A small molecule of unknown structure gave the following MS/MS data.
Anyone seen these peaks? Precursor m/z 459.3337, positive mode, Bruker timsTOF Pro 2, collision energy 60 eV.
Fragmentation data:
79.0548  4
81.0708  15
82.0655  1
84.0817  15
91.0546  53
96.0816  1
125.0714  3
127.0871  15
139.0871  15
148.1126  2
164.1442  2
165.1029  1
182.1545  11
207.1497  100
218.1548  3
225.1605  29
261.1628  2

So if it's [M+H]+, the molecule itself is 459.3337 - 1.0073 = 458.3264 Da.
At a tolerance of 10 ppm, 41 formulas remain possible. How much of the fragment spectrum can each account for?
C26H42N4O3 +1.6 ppm, 88%
C20H43N8O2P +3.8 ppm, 88%
C19H39FN10O2 +5.0 ppm, 88%
Tie-break: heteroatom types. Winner C26H42N4O3 (+1.6 ppm, RDBE 8); runner-up C20H43N8O2P needs more element kinds.
Assign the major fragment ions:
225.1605 C12H21N2O2+, loss of C14H22N2O
207.1497 C12H19N2O+, loss of C14H24N2O2
139.0871 C7H11N2O+, loss of C19H32N2O2
91.0546 C7H7+, loss of C19H36N4O3; benzyl/tropylium
84.0817 C5H10N+, loss of C21H33N3O3; tetrahydropyridinium (piperidine type)
These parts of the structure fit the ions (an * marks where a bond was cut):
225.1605 *C(=O)NC1CCN(C2CCCCC2O)CC1
207.1497 *C(=O)NC1CCN(C2CCCCC2*)CC1
91.0546 *Cc1ccccc1
84.0817 *C1CCN(*)CC1
It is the C26H42N4O3 compound drawn as CCC(NC(=O)NC1CCN(C2CCCCC2O)CC1)C1CN(Cc2ccccc2)CCO1.
